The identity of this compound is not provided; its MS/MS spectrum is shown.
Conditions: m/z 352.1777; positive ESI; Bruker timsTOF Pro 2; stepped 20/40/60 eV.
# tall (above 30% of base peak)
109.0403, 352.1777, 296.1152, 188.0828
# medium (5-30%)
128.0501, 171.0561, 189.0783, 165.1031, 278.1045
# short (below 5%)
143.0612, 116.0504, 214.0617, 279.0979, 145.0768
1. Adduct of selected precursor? [M+H]+
2. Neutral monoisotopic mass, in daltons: 351.1695
3. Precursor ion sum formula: C19H22N5O2+
4. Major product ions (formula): 296.1152 C15H14N5O2+, 188.0828 C10H10N3O+, 171.0561 C10H7N2O+, 128.0501 C9H6N+, 109.0403 C5H5N2O+
5. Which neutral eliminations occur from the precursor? C4H8 (butene) to 296.1152
6. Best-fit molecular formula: C19H21N5O2
7. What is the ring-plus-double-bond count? 12
8. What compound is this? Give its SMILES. Cc1cc(C(=O)Nc2cc(C(N)=O)c3ccccc3n2)nn1C(C)(C)C
